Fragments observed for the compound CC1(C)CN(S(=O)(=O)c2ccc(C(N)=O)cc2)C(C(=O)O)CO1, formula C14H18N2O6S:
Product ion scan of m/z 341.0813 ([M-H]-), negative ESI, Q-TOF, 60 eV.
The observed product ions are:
- (64.971 2) "HO2S-"
- (91.055 3)
- (93.035 45) "C6H5O-"
- (116.051 13)
- (118.030 17) "C7H4NO-"
- (120.046 100) "C7H6NO-"
- (134.062 20)
- (134.067 5)
- (136.040 37)
- (143.064 3)
- (184.008 3) "C7H6NO3S-"
